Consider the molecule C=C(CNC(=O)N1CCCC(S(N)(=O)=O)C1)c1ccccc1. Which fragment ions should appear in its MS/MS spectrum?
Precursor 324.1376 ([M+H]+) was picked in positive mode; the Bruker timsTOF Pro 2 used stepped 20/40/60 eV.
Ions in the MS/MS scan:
- + [up to 5%]: 134.0972 [C9H12N+],117.0707 [C9H9+],115.0546 [C9H7+],110.0606 [C6H8NO+]
- ++ [5 to 30%]: 165.0703,148.0434 [C5H10NO2S+],127.0874 [C6H11N2O+]
- +++ [over 30%]: 324.1380 [C15H22N3O3S+],191.0493,84.0817 [C5H10N+]
